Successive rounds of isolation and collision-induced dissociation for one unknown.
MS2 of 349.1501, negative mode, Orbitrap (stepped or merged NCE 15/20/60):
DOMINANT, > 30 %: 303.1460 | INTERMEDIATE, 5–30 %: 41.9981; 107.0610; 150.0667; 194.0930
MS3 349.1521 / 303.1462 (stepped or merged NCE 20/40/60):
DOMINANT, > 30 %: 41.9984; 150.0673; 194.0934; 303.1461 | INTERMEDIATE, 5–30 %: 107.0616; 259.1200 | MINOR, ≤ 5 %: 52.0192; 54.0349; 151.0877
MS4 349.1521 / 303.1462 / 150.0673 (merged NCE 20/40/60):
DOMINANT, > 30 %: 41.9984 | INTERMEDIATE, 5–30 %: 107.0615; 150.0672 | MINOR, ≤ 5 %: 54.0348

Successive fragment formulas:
C16H21N4O5-, minus CH2O2 gives C15H19N4O3-, minus C8H11NO2 gives C7H8N3O-
1. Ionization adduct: [M+HCOO]-
2. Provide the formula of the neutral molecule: C15H20N4O3
3. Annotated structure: Cc1noc(C)c1CNC(=O)c1n[nH]c2c1CC(C)OC2C
